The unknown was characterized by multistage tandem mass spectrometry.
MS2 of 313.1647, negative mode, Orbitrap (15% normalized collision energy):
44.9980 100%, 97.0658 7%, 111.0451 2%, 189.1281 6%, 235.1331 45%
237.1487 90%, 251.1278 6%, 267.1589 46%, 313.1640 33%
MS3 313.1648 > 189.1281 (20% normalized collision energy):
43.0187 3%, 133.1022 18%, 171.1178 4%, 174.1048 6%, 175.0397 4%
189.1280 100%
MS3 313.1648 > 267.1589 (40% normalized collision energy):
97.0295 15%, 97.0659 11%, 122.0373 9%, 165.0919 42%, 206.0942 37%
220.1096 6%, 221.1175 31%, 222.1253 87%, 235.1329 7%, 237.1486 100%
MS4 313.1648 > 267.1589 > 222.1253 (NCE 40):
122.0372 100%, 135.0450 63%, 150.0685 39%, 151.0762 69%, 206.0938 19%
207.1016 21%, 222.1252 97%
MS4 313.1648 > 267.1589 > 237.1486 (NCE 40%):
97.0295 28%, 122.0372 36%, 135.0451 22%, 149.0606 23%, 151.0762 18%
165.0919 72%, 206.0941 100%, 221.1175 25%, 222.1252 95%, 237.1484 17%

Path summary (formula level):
C16H25O6- -(C3H8O5)-> C13H17O-
C16H25O6- -(CH2O2)-> C15H23O4- -(C2H5O)-> C13H18O3-
C16H25O6- -(CH2O2)-> C15H23O4- -(CH2O)-> C14H21O3-
- Which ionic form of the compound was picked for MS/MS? [M+HCOO]-
- Formula: C15H24O4
- Compound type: Organic oxygen compounds > Organooxygen compounds > Carbonyl compounds
- NPClassifier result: Terpenoids > Sesquiterpenoids > Drimane sesquiterpenoids
- Exam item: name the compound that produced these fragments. Ustusol a
- Structure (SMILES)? CC1=CC(=O)C2C(C)(C)C(O)CCC2(C)C1(O)CO
- Best-documented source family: Trichocomaceae
